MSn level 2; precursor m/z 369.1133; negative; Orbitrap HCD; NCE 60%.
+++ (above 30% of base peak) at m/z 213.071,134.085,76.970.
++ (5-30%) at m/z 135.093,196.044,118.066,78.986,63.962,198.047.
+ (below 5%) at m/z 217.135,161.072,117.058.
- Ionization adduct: [M-H]-
- Which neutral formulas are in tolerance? C14H16F2N6O4 (+1.3 ppm), C16H22N2O6S (+1.9 ppm), C9H16F6N6O3 (+4.8 ppm); 63 CHNOPSFCl formulas within 5 ppm
- Empirical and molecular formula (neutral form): C16H22N2O6S
- Which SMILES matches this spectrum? O1CCC(C(=O)O)(C(=O)NC(C)c2cccc(NS(C)(=O)=O)c2)CC1
